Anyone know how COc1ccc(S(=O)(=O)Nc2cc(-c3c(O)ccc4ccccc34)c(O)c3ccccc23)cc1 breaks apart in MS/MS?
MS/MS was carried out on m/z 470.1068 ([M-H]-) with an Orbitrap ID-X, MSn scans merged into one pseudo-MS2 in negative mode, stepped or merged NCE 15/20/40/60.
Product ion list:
171.012 100 C7H7O3S-
63.962 47 O2S-
92.027 27 C6H4O-
107.050 15 C7H7O-
155.989 9 C6H4O3S-
298.086 9 C20H12NO2-
108.022 6
93.034 3 C6H5O-
